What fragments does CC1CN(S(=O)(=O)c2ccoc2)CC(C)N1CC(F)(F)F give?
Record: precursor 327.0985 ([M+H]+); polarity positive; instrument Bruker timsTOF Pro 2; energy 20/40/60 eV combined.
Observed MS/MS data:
92.0316 / 4 = C3H4F2N+
106.0474 / 5 = C4H6F2N+
120.0629 / 3 = C5H8F2N+
126.0534 / 14 = C4H7F3N+
140.0691 / 33 = C5H9F3N+
152.0690 / 5 = C6H9F3N+
153.0766 / 8
154.0847 / 34 = C6H11F3N+
181.0959 / 8 = C7H12F3N2+
196.1190 / 5 = C8H15F3N2+
228.0694 / 3 = C10H14NO3S+
327.0990 / 100 = C12H18F3N2O3S+
CCS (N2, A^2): 161.0
